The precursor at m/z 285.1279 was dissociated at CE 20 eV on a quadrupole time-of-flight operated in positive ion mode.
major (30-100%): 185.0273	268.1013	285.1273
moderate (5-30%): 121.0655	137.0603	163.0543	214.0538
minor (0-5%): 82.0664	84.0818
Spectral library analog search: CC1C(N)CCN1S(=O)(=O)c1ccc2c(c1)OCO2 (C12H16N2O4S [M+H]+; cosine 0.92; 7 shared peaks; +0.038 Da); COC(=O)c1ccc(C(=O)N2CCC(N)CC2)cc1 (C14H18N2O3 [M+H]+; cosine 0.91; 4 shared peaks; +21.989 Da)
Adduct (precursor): [M+H]+
Possible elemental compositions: C10H21FN2O4S (+0.1 ppm), C13H20N2O3S (+4.1 ppm), C13H20F4S (-5.5 ppm), C12H23Cl2FN2 (-5.7 ppm), C10H16N6O4 (-9.4 ppm); 29 CHNOPSFCl formulas within 10 ppm
What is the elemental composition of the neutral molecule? C13H20N2O3S
Peak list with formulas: 268.1013 C13H18NO3S+; 214.0538 C9H12NO3S+; 185.0273 C8H9O3S+; 121.0655 C8H9O+; 84.0818 C5H10N+; 82.0664 C5H8N+
Can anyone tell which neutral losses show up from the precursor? H3N (ammonia) to 268.1013
Deduced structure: COc1ccc(S(=O)(=O)N2CCCC2CN)c(C)c1
Identify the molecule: 1-[1-(4-methoxy-2-methylbenzenesulfonyl)pyrrolidin-2-yl]methanamine
